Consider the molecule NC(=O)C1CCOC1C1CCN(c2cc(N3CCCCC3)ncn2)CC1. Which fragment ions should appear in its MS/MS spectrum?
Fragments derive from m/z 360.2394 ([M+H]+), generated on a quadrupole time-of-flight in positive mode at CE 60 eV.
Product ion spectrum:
strong (>30%): 191.1297 [C10H15N4+]
medium (5-30%): 163.1060 275.1866 [C15H23N4O+] 217.1447 [C12H17N4+] 135.0920 [C8H11N2+] 245.1759 [C14H21N4+] 205.1451 [C11H17N4+] 179.1294 [C9H15N4+] 360.2390 [C19H30N5O2+] 161.0838 [C8H9N4+] 135.0670 [C6H7N4+] 330.1931 [C17H24N5O2+]
CCS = 193.7
